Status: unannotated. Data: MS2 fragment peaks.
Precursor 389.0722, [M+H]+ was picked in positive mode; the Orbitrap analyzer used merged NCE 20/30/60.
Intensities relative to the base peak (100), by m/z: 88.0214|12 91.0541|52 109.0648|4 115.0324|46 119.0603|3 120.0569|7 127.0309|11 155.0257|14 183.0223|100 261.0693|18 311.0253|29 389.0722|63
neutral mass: 388.0648
precursor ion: C19H18ClN2O3S+
fragments: 183.0223 C7H7N2O2S+, 115.0324 C4H7N2S+, 91.0541 C7H7+
diagnostic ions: 91.0541 = benzyl/tropylium
formula: C19H17ClN2O3S
rdbe: 12
groups: phenol, thioether, benzene ring, pyrimidine, aryl chloride
smiles: O=c1[nH]c(SCCOc2ccc(Cl)cc2)nc(O)c1Cc1ccccc1
